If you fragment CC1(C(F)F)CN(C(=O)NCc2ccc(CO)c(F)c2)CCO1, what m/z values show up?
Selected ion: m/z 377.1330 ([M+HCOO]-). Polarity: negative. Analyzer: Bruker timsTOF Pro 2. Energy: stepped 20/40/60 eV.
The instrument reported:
strong (>30%): 331.1275
medium (5-30%): 110.0613 150.0736 180.0465 311.1217
weak (<5%): 83.0500 93.0156 150.0363 200.0534
Collision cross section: 183.8
